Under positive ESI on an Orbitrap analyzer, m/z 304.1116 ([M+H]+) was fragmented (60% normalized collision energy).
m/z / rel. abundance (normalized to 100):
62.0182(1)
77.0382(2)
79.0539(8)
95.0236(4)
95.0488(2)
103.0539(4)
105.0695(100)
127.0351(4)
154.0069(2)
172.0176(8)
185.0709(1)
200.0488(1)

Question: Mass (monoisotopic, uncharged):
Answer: 303.1041
Question: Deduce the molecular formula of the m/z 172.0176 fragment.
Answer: C5H6N3O2S+
Question: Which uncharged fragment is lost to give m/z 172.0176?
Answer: C10H12
Question: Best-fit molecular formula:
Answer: C15H17N3O2S
Question: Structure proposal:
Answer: c1nc(SCc2ccc(C)cc2)nc(N)c1C(=O)OCC
